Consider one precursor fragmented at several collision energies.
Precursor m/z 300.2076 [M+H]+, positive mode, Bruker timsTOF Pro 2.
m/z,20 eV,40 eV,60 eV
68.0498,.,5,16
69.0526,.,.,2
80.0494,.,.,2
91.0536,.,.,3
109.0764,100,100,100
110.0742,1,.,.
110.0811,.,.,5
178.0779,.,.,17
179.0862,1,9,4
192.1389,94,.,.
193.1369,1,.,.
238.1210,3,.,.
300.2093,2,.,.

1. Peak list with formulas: 192.1389 C12H18NO+; 109.0764 C6H9N2+; 68.0498 C4H6N+
2. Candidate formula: C18H25N3O
3. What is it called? [(3,5-dimethyl-1H-pyrazol-4-yl)methyl][(2-phenyloxan-3-yl)methyl]amine
4. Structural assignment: Cc1n[nH]c(C)c1CNCC1CCCOC1c1ccccc1
